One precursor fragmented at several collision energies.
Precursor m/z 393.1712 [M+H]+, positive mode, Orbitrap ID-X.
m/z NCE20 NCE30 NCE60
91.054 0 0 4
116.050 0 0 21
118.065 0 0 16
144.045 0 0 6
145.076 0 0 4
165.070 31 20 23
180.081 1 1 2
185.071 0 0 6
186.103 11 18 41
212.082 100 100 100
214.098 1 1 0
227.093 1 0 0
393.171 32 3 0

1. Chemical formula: C25H20N4O
2. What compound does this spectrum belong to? TrkA-IN-1
3. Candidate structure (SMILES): Cc1ncc(NC(=O)NC2c3ccccc3-c3ccccc32)c(-c2ccccc2)n1
